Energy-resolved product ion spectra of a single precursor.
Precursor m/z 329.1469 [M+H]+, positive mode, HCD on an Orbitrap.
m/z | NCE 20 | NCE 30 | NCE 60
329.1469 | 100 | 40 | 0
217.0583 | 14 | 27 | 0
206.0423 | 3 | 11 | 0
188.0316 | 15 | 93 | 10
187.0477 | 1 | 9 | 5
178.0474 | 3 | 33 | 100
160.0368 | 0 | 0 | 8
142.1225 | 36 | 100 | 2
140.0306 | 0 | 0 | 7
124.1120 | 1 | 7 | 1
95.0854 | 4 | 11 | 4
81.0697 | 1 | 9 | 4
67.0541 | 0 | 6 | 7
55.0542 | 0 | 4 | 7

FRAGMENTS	217.0583 C9H8F3N2O+; 188.0316 C8H5F3NO+; 142.1225 C8H16NO+; 95.0854 C7H11+
FORMULA	C16H19F3N2O2
SMILES	O=C(Cc1cc(C(F)(F)F)ccn1)N1CC(C2CCOCC2)C1
